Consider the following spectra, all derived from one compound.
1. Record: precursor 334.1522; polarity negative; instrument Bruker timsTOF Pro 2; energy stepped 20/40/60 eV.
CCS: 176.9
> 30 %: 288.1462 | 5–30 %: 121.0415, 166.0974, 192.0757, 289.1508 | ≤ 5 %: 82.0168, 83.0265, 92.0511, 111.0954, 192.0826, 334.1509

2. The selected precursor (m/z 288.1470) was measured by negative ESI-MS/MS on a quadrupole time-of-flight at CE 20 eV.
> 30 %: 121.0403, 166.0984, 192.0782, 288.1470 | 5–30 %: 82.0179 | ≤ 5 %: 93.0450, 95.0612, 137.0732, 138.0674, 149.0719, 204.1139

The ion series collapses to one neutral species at 289.1540 from 334.1522 as [M+HCOO]-, 289.1543 from 288.1470 as [M-H]-.
Formula	C14H19N5O2
Fragments	from the [M-H]- precursor, 192.0782 C9H10N3O2-; 166.0984 C8H12N3O-; 137.0732 C7H9N2O-; 121.0403 C6H5N2O-; 95.0612 C5H7N2-
Smiles	Cn1nccc1CC(=O)NC1CCCC1Oc1cn[nH]c1
